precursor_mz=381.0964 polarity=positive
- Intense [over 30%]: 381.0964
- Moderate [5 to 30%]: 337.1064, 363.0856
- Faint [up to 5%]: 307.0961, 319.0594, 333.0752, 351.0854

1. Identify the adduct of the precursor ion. [M+H]+
2. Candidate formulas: C19H18F2O4S (-0.7 ppm), C21H16O7 (-1.3 ppm), C15H25O5PS2 (+2.7 ppm); 89 CHNOPSFCl formulas within 5 ppm
3. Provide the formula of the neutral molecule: C21H16O7
4. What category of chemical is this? Lignans, neolignans and related compounds / Arylnaphthalene lignans
5. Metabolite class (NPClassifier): Shikimates and Phenylpropanoids / Lignans / Arylnaphthalene and aryltetralin lignans
6. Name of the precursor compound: Diphyllin
7. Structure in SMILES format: COc1cc2c(O)c3c(c(-c4ccc5c(c4)OCO5)c2cc1OC)C(=O)OC3
8. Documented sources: Cleistanthus collinus, Justicia procumbens, among others
9. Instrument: Orbitrap ID-X
10. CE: NCE 20%
